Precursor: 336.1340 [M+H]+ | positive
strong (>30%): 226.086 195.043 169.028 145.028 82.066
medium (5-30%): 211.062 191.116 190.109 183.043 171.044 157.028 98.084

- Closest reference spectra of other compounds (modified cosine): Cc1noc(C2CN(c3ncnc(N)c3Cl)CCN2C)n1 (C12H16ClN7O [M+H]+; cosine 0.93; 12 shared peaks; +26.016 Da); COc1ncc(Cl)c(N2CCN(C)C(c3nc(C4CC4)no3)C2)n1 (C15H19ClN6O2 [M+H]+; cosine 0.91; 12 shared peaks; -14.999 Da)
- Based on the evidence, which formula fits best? C14H18ClN7O
- Any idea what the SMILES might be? CN1CCN(c2ncnc(N)c2Cl)CC1c1nc(C2CC2)no1
- MS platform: Bruker timsTOF Pro 2
- Which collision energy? 40 eV
- CCS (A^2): 173.5
